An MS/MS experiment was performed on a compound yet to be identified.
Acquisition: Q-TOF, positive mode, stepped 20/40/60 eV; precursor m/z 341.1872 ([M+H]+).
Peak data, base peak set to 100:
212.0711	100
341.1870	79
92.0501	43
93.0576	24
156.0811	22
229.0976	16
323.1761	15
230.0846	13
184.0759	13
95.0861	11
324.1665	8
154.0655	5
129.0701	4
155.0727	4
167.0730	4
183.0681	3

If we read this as [M+H]+, the neutral should be 341.1872 - 1.0073 = 340.1799 Da.
A 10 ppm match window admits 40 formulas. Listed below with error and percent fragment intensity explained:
C13H24N8OS +1.6 ppm, 84%
C11H26FN6O3P +3.3 ppm, 63%
C20H24N2O3 +3.6 ppm, 93%
C10H22F2N8O3 +4.8 ppm, 72%
C15H25ClN6O +6.1 ppm, 76%
C20H24N2O3 accounts for the largest share of fragment intensity and is selected (+3.6 ppm, RDBE 10).
Here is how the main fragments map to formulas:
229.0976 C13H13N2O2+, loss of C7H12O
212.0711 C13H10NO2+, loss of C7H15NO
156.0811 C11H10N+, loss of C9H15NO3
93.0576 C6H7N+, loss of C14H18NO3
92.0501 C6H6N+, loss of C14H19NO3
Fragment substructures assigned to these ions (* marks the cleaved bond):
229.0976 *NC(=O)c1cccc(OCc2cccnc2)c1
212.0711 *C(=O)c1cccc(OCc2cccnc2)c1
93.0576 *Cc1cccnc1
92.0501 *Cc1cccnc1
Name: N-[2-(hydroxymethyl)cyclohexyl]-3-[(pyridin-3-yl)methoxy]benzamide; Formula: C20H24N2O3; SMILES: C1CCCC(CO)C1NC(=O)c1cccc(OCc2cccnc2)c1
